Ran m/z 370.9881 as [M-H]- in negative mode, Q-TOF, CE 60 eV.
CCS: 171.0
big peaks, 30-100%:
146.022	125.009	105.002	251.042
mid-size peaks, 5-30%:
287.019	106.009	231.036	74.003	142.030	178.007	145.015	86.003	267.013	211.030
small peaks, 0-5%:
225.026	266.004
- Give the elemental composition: C15H8ClF3N2O2S
- formula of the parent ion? C15H7ClF3N2O2S-
- Best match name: 8-chloro-N-(2,3,4-trifluorophenyl)quinoline-5-sulfonamide
- Which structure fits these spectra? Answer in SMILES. O=S(=O)(Nc1ccc(F)c(F)c1F)c1ccc(Cl)c2ncccc12
